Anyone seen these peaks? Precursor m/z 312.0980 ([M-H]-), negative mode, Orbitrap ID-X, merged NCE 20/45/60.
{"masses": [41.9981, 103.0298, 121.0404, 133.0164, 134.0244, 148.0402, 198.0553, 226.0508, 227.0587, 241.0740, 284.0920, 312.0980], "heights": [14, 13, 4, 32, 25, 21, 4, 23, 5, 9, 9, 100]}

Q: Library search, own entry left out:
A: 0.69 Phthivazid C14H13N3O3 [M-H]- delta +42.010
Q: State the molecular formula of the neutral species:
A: C16H15N3O4
Q: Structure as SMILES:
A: COc1cc(C=NNC(=O)c2ccncc2)ccc1OC(C)=O
